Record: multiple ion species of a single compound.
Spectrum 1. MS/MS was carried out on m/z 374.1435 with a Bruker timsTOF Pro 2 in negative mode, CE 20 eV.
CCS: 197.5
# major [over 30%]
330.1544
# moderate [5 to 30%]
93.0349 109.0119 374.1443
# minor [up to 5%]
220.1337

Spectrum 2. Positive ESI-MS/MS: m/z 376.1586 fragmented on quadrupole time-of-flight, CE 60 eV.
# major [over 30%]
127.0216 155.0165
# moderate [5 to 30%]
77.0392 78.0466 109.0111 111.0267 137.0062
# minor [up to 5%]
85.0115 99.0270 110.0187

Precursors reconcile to 375.1508 from 374.1435 as [M-H]-, 375.1513 from 376.1586 as [M+H]+.
{"formula": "C20H25NO4S", "fragments": "from the [M-H]- precursor, 330.1544 C19H24NO2S-; 109.0119 C6H5S-; 93.0349 C6H5O-", "smiles": "Cc1sc(C(=O)O)cc1CN1CC(COc2ccccc2)OC(C)(C)C1", "name": "4-{[2,2-dimethyl-6-(phenoxymethyl)morpholin-4-yl]methyl}-5-methylthiophene-2-carboxylic acid"}
